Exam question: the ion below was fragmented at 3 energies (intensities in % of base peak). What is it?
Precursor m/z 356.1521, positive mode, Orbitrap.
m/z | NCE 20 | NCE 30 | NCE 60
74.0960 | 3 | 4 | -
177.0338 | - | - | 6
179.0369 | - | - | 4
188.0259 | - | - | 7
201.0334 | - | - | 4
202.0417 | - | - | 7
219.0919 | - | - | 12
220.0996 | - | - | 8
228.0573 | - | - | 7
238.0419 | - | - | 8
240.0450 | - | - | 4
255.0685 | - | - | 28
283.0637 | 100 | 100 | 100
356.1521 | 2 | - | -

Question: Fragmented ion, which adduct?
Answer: [M+H]+
Question: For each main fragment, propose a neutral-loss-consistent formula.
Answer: 283.0637 C16H12ClN2O+; 255.0685 C15H12ClN2+; 219.0919 C15H11N2+
Question: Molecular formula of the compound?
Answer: C20H22ClN3O
Question: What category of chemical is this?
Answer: Aminoquinolines and derivatives
Question: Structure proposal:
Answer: CCN(CC)Cc1cc(Nc2ccnc3cc(Cl)ccc23)ccc1O
Question: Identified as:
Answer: amodiaquine
